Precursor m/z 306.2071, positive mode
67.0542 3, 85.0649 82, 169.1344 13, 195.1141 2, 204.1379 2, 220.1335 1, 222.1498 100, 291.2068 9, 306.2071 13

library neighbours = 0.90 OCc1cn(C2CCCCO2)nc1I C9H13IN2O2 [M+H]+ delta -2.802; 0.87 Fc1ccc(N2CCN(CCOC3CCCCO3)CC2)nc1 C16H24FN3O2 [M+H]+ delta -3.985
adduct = [M+H]+
candidate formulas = C15H28FNO4 (-1.4 ppm), C18H27NO3 (+2.4 ppm), C16H24FN5 (-5.7 ppm); 10 CHNOPSFCl formulas within 10 ppm
formula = C18H27NO3
fragments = 222.1498 C13H20NO2+, 85.0649 C5H9O+
smiles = Cc1ccccc1C1CN(CCOC2CCCCO2)CCO1
instrument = Bruker timsTOF Pro 2
collision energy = 20 eV
ccs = 172.0
